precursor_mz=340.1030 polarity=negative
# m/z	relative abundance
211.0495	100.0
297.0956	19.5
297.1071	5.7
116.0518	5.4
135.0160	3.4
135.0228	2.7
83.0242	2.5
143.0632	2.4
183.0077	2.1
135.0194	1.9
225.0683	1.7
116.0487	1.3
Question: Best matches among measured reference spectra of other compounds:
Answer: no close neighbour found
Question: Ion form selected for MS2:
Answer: [M-H]-
Question: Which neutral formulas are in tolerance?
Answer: C14H14F3N5O2 (+0.9 ppm), C9H15ClF3N9 (+3.4 ppm), C14H20ClN5OS (+7.5 ppm), C14H19F4NO2S (+8.8 ppm), C11H18F3N5O2S (-9.0 ppm); 66 CHNOPSFCl formulas within 10 ppm
Question: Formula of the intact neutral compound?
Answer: C14H14F3N5O2
Question: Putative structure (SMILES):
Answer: NC(=O)NCC(=O)NCc1ccc(-n2ccc(C(F)(F)F)n2)cc1
Question: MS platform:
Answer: Bruker timsTOF Pro 2
Question: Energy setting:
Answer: 40 eV
Question: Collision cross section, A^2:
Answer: 190.8
